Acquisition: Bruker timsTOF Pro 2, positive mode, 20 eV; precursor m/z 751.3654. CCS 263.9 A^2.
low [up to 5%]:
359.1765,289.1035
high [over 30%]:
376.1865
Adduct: [2M+H]+
Formula: C19H25N3O5
Precursor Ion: C38H51N6O10+
Fragments: 376.1865 C19H26N3O5+
